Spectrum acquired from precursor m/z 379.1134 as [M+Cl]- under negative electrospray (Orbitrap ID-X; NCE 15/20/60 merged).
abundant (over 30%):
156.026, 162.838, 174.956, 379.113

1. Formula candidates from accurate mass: C11H15F3N10 (+2.0 ppm), C13H27ClFN2O3P (+2.4 ppm), C18H18F2N4O (-2.5 ppm); 32 CHNOPSFCl formulas within 5 ppm
2. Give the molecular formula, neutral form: C18H18F2N4O
3. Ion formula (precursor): C18H18ClF2N4O-
4. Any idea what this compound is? 3,5-DIFLUORO-N-(2-{3-PROPYL-3H-IMIDAZO[4,5-B]PYRIDIN-2-YL}ETHYL)BENZAMIDE
5. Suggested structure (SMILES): CCCn1c(CCNC(=O)c2cc(F)cc(F)c2)nc2cccnc21
